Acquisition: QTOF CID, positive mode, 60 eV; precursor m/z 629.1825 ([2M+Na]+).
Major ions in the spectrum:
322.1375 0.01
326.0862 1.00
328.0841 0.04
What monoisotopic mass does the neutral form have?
303.0963
Give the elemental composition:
C13H21NO3S2
